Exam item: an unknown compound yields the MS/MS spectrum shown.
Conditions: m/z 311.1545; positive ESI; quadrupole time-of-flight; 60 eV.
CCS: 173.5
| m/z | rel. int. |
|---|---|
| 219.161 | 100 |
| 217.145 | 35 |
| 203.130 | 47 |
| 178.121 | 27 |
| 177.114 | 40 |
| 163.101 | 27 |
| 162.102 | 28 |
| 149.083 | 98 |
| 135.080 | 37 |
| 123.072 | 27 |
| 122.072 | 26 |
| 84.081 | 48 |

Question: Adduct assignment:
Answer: [M+H]+
Question: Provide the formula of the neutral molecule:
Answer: C14H22N4O2S
Question: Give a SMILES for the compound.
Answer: O=S1(=O)CCCC1CNc1cc(N2CCCCC2)ncn1
